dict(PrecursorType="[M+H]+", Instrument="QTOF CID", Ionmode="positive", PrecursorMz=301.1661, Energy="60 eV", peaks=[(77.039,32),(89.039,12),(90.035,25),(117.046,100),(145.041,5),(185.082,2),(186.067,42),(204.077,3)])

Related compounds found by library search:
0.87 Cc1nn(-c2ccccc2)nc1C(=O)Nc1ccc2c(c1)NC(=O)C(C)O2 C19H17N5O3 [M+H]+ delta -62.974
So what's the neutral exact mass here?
300.1586
Formula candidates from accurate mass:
C16H20N4O2 (+0.7 ppm), C15H25ClN2O2 (-5.4 ppm), C10H22F2N4O4 (-7.0 ppm), C11H26FN2O4P (-8.7 ppm), C14H19F3N4 (+8.8 ppm); 27 CHNOPSFCl formulas within 10 ppm
What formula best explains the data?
C16H20N4O2
Write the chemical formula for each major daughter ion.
186.067 C10H8N3O+, 90.035 C6H4N+, 77.039 C6H5+
Output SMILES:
COCC1(NC(=O)c2nc(C)n(-c3ccccc3)n2)CCC1
